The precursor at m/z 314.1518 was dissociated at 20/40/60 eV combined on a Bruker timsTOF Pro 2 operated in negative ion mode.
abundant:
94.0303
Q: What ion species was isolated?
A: [M-H]-
Q: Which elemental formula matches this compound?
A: C17H21N3O3
Q: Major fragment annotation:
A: 94.0303 C5H4NO-
Q: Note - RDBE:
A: 9
Q: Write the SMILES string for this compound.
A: COC1CC(COc2cccnc2)N(C(=O)c2cc[nH]c2C)C1
